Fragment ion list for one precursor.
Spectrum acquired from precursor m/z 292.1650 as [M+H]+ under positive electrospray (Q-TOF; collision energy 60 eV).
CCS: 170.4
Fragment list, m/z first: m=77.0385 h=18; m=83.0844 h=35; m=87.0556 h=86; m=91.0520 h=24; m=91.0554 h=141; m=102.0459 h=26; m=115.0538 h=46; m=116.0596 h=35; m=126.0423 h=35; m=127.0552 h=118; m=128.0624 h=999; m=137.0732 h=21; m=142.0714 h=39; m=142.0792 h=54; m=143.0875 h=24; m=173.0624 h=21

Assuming [M+H]+, subtracting the adduct gives 292.1650 - 1.0073 = 291.1577 Da for the neutral.
Elemental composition C15H21N3O3 (-2.0 ppm, RDBE 7), picked from 14 formulas within 10 ppm.
Sub-formulas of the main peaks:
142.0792 C11H10+, loss of C4H12N3O3
128.0624 C10H8+, loss of C5H14N3O3
127.0552 C10H7+, loss of C5H15N3O3
126.0423 C5H6N2O2+, loss of C10H16NO
115.0538 C9H7+, loss of C6H15N3O3
91.0554 C7H7+, loss of C8H15N3O3; benzyl/tropylium
87.0556 C3H7N2O+, loss of C12H15NO2
Candidate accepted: NCC(=O)NCC(=O)NCC1CCOC1c1ccccc1, C15H21N3O3.
